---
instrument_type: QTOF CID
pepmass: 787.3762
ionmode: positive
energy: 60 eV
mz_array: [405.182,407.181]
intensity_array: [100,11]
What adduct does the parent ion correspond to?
[2M+Na]+
Empirical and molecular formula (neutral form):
C19H30N2O4S
